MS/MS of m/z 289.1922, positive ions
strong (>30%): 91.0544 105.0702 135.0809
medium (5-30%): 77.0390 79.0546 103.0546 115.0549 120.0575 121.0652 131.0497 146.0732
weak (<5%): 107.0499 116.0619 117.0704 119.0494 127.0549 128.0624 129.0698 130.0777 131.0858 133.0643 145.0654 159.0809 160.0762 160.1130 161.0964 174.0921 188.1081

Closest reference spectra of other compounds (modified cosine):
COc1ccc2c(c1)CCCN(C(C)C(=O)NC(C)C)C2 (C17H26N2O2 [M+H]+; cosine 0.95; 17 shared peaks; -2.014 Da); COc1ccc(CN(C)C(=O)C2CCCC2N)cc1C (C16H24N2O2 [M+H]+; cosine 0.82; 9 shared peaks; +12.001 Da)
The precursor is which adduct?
[M+H]+
Possible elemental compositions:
C17H24N2O2 (+4.0 ppm), C14H28N2O2S (-7.7 ppm), C12H24F4N2O (+8.5 ppm); 13 CHNOPSFCl formulas within 10 ppm
Anyone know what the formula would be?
C17H24N2O2
Which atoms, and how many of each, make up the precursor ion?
C17H25N2O2+
For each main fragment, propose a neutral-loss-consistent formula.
135.0809 C9H11O+; 105.0702 C8H9+; 91.0544 C7H7+
Which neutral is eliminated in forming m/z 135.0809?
C8H14N2O
SMILES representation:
C=CCNC(=O)C(C)N1CCCc2cc(OC)ccc2C1
Instrument:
Bruker timsTOF Pro 2
Collision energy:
60 eV
